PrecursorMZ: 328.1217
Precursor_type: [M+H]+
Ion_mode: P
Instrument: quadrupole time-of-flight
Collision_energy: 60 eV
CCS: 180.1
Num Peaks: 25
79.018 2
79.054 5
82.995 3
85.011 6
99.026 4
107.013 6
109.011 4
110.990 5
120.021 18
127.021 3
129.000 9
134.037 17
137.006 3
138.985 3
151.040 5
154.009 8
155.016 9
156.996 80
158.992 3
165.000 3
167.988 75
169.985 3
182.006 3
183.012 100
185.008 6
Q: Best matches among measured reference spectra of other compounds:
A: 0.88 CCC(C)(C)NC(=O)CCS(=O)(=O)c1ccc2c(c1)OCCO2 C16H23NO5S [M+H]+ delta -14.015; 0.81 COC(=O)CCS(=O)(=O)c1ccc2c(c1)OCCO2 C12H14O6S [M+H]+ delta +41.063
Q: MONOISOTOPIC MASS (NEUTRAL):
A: 327.1140
Q: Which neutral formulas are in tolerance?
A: C15H21NO5S (+1.2 ppm), C15H19ClFN3O2 (-1.7 ppm), C8H19ClFN9S (-3.8 ppm), C13H24ClFNO3P (-6.8 ppm), C11H14F5N5O (+7.9 ppm); 48 CHNOPSFCl formulas within 10 ppm
Q: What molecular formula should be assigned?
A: C15H21NO5S
Q: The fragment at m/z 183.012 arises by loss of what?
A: C7H15NO2
Q: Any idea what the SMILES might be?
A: O=C(CCS(=O)(=O)c1ccc2c(c1)OCCO2)NC(C)(C)C
Q: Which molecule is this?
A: N-tert-butyl-3-(2,3-dihydro-1,4-benzodioxine-6-sulfonyl)propanamide
